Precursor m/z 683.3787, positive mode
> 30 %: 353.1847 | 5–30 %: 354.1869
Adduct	[2M+Na]+
Formula	C19H26N2O3
Instrument	Bruker timsTOF Pro 2
Collision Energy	60 eV
Ccs	244.9
